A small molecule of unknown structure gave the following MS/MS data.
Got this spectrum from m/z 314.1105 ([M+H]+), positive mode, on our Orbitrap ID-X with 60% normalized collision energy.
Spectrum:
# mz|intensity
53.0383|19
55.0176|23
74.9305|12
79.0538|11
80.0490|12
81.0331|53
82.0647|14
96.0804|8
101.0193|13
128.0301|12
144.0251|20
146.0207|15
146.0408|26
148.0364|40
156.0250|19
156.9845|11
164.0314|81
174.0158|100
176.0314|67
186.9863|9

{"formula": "C14H14F3N3O2", "smiles": "O=C1CC2(CCN(C(=O)c3cncc(C(F)(F)F)c3)C2)CN1"}
